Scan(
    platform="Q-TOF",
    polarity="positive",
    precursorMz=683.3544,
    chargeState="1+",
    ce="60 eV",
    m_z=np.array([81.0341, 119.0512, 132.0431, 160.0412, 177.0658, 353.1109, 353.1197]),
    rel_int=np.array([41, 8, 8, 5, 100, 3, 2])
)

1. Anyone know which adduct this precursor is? [2M+H]+
2. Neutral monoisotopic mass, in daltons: 341.1739
3. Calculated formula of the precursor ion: C38H47N6O6+
4. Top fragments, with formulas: 177.0658 C9H9N2O2+, 160.0412 C9H6NO2+, 132.0431 C8H6NO+, 81.0341 C5H5O+
5. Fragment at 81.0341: C5H5O+
6. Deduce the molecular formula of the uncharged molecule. C19H23N3O3
7. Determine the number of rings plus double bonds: 10
8. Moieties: amide; urea; benzene ring; furan
9. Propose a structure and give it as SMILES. NC(=O)NCc1ccc(C(=O)N(Cc2ccco2)C2CCCC2)cc1
